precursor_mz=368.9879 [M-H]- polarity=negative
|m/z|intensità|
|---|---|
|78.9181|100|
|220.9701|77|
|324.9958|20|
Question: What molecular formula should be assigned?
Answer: C17H11BrN2O3
Question: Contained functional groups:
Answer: carboxylic acid, amide, benzene ring, pyridine, aryl bromide
Question: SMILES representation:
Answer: O=C(O)c1ccccc1C(=O)Nc1ccc(Br)c2cccnc12
Question: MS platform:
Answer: Orbitrap ID-X
Question: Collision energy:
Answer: stepped or merged NCE 15/20/60
